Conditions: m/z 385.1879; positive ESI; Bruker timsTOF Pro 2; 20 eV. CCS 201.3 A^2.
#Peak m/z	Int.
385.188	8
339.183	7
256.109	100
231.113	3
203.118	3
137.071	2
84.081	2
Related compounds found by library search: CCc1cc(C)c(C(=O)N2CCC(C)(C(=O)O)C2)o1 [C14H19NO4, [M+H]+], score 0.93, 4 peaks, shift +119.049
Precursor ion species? [M+H]+
Which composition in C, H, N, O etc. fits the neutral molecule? C20H24N4O4
Fragment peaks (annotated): 339.183 C19H23N4O2+, 256.109 C14H14N3O2+, 231.113 C13H15N2O2+
Structural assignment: CC(C)n1ccc(C(=O)Nc2cccc(C(=O)N3CCCCC3C(=O)O)c2)n1
